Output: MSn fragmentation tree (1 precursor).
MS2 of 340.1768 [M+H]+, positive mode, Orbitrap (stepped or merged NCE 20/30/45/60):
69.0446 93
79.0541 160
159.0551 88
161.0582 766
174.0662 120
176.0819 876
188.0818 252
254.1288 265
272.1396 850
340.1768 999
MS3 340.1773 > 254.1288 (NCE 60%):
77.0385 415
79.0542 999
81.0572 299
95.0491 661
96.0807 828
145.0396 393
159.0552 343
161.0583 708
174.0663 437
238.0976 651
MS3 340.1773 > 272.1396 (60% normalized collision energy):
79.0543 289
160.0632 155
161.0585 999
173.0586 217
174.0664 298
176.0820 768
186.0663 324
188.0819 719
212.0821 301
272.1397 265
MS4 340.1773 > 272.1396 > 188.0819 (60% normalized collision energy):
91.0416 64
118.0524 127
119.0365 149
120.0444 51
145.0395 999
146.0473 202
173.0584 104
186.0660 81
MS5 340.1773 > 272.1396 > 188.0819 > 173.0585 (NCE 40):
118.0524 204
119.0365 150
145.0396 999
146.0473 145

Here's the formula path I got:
C18H22N5O2+ -(C3H6N2O)-> C15H16N3O+
C18H22N5O2+ -(C3H4N2)-> C15H18N3O2+ -(C5H8O)-> C10H10N3O+ -(CH3)-> C9H7N3O+
{"formula": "C18H21N5O2", "smiles": "COc1cccc2c(NC3CC(Cn4ccnc4)CC3O)ncnc12"}
